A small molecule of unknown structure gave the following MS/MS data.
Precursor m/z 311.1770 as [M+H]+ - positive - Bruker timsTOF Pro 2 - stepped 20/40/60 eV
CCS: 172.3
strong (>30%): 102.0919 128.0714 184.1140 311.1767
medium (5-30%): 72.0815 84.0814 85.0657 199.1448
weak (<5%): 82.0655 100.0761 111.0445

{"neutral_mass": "310.1693", "precursor_ion": "C16H24FN2O3+", "fragments": "199.1448 C10H19N2O2+; 184.1140 C10H15FNO+; 128.0714 C6H10NO2+; 102.0919 C5H12NO+; 100.0761 C5H10NO+; 85.0657 C5H9O+; 84.0814 C5H10N+; 72.0815 C4H10N+", "formula": "C16H23FN2O3", "rdbe": "6", "groups": "alcohol, urea, benzene ring, pyrrolidine, aryl fluoride", "smiles": "CCC(CNC(=O)N1CCCC1CO)Oc1ccccc1F", "name": "(2R)-N-[2-(2-fluorophenoxy)butyl]-2-(hydroxymethyl)pyrrolidine-1-carboxamide"}
